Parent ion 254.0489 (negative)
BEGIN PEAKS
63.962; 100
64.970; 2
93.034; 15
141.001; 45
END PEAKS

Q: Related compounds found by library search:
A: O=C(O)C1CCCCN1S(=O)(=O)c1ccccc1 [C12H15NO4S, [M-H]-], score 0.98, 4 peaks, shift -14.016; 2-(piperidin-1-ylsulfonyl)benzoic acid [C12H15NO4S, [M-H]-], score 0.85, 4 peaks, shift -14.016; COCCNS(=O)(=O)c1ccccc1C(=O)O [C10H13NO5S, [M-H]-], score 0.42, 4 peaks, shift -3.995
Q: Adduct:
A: [M-H]-
Q: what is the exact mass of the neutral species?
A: 255.0565
Q: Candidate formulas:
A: C9H15F2NOS2 (-0.5 ppm), C11H13NO4S (-1.4 ppm), C6H14ClN5O2S (+2.0 ppm), C12H14FNS2 (+3.9 ppm), C10H11FN3O2P (-4.4 ppm); 9 CHNOPSFCl formulas within 5 ppm
Q: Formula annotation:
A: C11H13NO4S
Q: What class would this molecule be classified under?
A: Organic acids and derivatives > Carboxylic acids and derivatives
Q: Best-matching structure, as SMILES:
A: c1cccc(S(=O)(=O)N2CCCC2C(=O)O)c1
Q: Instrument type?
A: Orbitrap ID-X
Q: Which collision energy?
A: 60% (normalized)
